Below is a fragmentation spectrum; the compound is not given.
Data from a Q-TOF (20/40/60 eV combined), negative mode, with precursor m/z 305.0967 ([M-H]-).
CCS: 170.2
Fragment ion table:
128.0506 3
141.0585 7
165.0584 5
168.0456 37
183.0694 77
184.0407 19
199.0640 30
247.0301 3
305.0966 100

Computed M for [M-H]-: 305.0967 + 1.0073 = 306.1040
formula_candidates=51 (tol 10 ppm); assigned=C15H18N2O3S; error=+0.5 ppm; rdbe=8
Product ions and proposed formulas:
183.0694 C12H9NO-, loss of C3H8NO2S
168.0456 C11H6NO-, loss of C4H11NO2S
Bond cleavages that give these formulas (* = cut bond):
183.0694 *c1ccc(NC(C)=O)c2ccccc12
168.0456 *C(=O)Nc1ccc(*)c2ccccc12
Verdict: CN(CC)S(=O)(=O)c1ccc(NC(C)=O)c2ccccc12 (formula C15H18N2O3S).
